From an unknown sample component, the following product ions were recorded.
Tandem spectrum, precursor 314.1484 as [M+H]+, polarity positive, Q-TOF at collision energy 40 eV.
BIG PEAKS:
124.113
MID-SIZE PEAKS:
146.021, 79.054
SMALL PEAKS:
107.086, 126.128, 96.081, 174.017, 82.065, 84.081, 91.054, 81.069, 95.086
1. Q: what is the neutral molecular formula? C15H18F3N3O
2. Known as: N-{1-aminospiro[2.5]octan-6-yl}-4-(trifluoromethyl)pyridine-2-carboxamide
3. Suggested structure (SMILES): NC1CC12CCC(NC(=O)c1cc(C(F)(F)F)ccn1)CC2
